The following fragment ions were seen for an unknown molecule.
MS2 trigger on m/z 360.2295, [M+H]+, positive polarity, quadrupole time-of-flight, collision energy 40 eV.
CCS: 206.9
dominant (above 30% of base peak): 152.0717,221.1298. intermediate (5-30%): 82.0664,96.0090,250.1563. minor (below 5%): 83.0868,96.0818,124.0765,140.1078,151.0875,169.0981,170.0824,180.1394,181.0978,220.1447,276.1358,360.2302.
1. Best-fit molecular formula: C20H29N3O3
2. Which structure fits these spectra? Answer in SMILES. CC(C)(C)c1nc(C(=O)N2CC3(CN(C(=O)CC4CC4(C)C)C3)C2)co1
